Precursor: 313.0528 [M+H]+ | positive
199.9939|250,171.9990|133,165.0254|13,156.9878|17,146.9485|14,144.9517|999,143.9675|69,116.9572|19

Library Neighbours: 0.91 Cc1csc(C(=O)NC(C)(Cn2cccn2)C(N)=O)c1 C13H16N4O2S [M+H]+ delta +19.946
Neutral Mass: 312.0448
Formula: C12H13ClN4O2S
Smiles: n1(CC(C)(NC(=O)c2cscc2Cl)C(N)=O)cccn1
Instrument: Bruker timsTOF Pro 2
Collision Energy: 40 eV
Ccs: 164.0
